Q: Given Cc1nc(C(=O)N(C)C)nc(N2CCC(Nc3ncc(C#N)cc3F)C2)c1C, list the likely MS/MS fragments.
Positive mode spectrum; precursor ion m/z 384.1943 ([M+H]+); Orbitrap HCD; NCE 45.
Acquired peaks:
- tall (above 30% of base peak): 190.078 [C10H9FN3+]
- medium (5-30%): 174.103 [C10H12N3+]	247.156 [C13H19N4O+]	163.098 [C8H11N4+]	162.047 [C8H5FN3+]	195.125 [C9H15N4O+]	254.074	173.052 [C10H6FN2+]
